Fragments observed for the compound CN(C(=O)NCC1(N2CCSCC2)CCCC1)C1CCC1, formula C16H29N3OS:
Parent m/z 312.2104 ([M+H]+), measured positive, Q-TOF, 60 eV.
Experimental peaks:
76.0227,552 C2H6NS+
77.0391,173 C6H5+
79.0551,663 C6H7+
81.0707,804 C6H9+
84.0814,575 C5H10N+
86.0974,230 C5H12N+
104.0536,999 C4H10NS+
112.0762,429 C6H10NO+
